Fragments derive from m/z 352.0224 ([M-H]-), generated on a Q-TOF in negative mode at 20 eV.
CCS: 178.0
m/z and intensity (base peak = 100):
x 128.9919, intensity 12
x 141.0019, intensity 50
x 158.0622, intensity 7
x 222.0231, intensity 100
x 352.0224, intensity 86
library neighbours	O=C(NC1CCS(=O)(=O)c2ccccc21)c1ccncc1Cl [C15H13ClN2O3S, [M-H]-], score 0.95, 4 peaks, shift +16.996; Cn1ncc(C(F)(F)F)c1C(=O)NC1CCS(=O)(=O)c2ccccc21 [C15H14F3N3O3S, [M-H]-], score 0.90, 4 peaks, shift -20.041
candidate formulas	C16H13ClFNO3S (+2.3 ppm), C15H13FNO4PS (+2.8 ppm), C14H13Cl2N5S (+7.9 ppm); 130 CHNOPSFCl formulas within 10 ppm
formula	C16H13ClFNO3S
rdbe	10
smiles	c12ccccc1C(NC(=O)c1ccc(Cl)cc1F)CCS2(=O)=O
name	4-chloro-N-(1,1-dioxo-3,4-dihydro-2H-1lambda6-benzothiopyran-4-yl)-2-fluorobenzamide
